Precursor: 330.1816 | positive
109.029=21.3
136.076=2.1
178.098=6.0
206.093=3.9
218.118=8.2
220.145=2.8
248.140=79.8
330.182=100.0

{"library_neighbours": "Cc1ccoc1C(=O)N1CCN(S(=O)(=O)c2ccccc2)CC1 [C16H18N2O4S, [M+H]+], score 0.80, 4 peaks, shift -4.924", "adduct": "[M+H]+", "formula": "C18H23N3O3", "fragments": "248.140 C13H18N3O2+; 218.118 C13H16NO2+; 109.029 C6H5O2+", "smiles": "C(C)(C)c1noc(C23CCCC2CN(C(=O)c2occc2C)C3)n1", "instrument": "Bruker timsTOF Pro 2", "collision_energy": "20 eV", "ccs": "175.0"}
